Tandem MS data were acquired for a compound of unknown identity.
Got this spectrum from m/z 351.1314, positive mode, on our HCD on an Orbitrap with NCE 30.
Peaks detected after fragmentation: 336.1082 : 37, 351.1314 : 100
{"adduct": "[M+Na]+", "formula": "C18H20N2O4", "groups": "amide; methoxy; benzene ring", "name": "N'-(2,3-dimethoxybenzylidene)-2-(4-methoxyphenyl)acetohydrazide", "smiles": "O=C(Cc1ccc(OC)cc1)NN=Cc1cccc(OC)c1OC"}
